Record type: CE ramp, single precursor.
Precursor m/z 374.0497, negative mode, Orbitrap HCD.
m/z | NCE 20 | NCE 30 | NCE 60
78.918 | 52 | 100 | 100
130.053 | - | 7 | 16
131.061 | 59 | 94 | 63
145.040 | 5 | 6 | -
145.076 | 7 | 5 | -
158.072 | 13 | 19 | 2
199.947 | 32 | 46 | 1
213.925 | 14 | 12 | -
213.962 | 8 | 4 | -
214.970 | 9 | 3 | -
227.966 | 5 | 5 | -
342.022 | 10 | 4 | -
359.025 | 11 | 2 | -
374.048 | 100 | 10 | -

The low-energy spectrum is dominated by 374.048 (C17H17BrN3O2-), the high-energy spectrum by 78.918 (Br-).
{"adduct": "[M-H]-", "fragments": "359.025 C16H14BrN3O2-, 342.022 C16H13BrN3O-, 158.072 C9H8N3-, 131.061 C8H7N2-, 130.053 C8H6N2-, 78.918 Br-", "formula": "C17H18BrN3O2", "smiles": "c12ccccc1nc(CNCc1cc(Br)cc(OC)c1OC)[nH]2"}
